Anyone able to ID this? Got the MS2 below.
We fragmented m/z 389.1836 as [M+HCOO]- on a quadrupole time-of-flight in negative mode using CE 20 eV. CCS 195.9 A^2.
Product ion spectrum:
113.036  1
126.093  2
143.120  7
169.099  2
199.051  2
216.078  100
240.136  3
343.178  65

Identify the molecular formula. C18H24N4O3
State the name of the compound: N-(butan-2-yl)-3-({[(3-phenyl-1,2-oxazol-5-yl)methyl]carbamoyl}amino)propanamide
Which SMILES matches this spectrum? CCC(C)NC(=O)CCNC(=O)NCc1cc(-c2ccccc2)no1
